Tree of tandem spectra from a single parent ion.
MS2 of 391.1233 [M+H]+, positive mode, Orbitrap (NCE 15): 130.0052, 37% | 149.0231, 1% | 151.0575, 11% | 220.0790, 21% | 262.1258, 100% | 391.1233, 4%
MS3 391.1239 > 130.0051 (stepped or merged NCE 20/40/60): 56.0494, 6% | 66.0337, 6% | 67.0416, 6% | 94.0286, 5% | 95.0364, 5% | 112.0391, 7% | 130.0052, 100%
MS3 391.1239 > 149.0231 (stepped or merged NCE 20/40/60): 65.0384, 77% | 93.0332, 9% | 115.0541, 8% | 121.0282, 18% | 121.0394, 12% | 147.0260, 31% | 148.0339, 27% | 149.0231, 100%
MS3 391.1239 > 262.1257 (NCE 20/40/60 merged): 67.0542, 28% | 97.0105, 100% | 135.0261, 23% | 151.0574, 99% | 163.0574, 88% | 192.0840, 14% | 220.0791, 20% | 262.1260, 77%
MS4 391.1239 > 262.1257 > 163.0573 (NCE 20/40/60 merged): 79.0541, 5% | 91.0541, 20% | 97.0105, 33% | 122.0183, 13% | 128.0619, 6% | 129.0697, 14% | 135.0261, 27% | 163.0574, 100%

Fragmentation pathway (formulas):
C20H24ClN2O2S+ -(C15H19NOS)-> C5H5ClNO+
C20H24ClN2O2S+ -(C5H4ClNO)-> C15H20NOS+ -(C5H9NO)-> C10H11S+
{"formula": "C20H23ClN2O2S", "smiles": "O=C(N1CCC(Oc2ccncc2Cl)CC1)C1(c2cccs2)CCCC1"}
